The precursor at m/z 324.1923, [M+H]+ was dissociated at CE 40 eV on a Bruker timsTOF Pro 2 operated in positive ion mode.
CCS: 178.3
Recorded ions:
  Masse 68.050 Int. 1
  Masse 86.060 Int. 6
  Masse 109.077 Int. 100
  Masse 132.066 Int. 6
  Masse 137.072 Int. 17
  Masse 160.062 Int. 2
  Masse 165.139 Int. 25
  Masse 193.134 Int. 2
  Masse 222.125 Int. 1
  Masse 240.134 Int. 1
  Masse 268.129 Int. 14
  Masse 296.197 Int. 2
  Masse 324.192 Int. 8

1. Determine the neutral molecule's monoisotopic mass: 323.1845
2. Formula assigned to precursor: C16H26N3O4+
3. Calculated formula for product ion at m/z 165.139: C10H17N2+
4. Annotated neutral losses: C4H8 (butene) to 268.129
5. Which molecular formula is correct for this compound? C16H25N3O4
6. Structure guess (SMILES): Cc1nn(CC(C)C)c(C)c1CC(=O)N1CCOC(C(=O)O)C1
